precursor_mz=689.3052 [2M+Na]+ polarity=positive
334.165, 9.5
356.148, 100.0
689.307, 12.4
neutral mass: 333.1576
formula: C18H23NO5
fragments: 356.148 C18H23NNaO5+
instrument: Bruker timsTOF Pro 2
collision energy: 20 eV
ccs: 249.1
